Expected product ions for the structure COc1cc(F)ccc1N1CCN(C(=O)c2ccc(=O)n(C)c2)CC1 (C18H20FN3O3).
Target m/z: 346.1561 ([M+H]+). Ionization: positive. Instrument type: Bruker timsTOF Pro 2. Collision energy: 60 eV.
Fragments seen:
68.0504 34 C4H6N+
79.0187 47
80.0503 120
95.0135 534
108.0450 420
109.0292 28
136.0397 999 C7H6NO2+
